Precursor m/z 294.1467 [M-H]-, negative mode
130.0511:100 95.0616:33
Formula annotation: C14H21N3O4
Substructures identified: carboxylic acid; amide; morpholine; pyrazole
Which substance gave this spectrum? 4-[3-(3,5-dimethyl-1H-pyrazol-1-yl)butanoyl]morpholine-2-carboxylic acid
Structure, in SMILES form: Cc1cc(C)n(C(C)CC(=O)N2CCOC(C(=O)O)C2)n1
Which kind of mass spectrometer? Bruker timsTOF Pro 2
CE: 40 eV
CCS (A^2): 170.6
